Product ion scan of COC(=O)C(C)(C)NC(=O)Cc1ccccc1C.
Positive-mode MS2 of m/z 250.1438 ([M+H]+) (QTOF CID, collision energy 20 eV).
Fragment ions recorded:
strong (>30%): 105.070 [C8H9+] 118.087 [C5H12NO2+]
medium (5-30%): 190.123 [C12H16NO+]
weak (<5%): 101.060 [C5H9O2+] 218.118 [C13H16NO2+]
Ion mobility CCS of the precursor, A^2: 153.3
